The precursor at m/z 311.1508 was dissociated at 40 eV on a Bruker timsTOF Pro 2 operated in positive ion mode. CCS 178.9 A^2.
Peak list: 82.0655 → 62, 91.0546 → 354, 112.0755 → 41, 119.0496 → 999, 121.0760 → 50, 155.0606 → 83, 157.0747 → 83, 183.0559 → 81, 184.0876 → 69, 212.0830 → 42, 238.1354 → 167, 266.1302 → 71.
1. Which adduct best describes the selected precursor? [M+H]+
2. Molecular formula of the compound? C17H18N4O2
3. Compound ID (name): 1-[4-cyano-2-(4-methylphenyl)-1,3-oxazol-5-yl]piperidine-4-carboxamide
4. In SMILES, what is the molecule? Cc1ccc(-c2nc(C#N)c(N3CCC(C(N)=O)CC3)o2)cc1
